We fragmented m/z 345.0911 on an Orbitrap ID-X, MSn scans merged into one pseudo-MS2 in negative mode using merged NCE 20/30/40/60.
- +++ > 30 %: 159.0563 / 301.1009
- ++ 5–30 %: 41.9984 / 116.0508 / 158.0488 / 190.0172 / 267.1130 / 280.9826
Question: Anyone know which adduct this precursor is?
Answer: [M-H]-
Question: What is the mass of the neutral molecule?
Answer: 346.0987
Question: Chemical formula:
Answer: C17H18N2O4S
Question: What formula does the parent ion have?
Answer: C17H17N2O4S-
Question: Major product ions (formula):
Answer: 301.1009 C16H17N2O2S-; 116.0508 C8H6N-; 41.9984 CNO-
Question: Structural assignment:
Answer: O=C(O)Cc1cccc(C(=O)Nc2ncc(CC3CCCO3)s2)c1
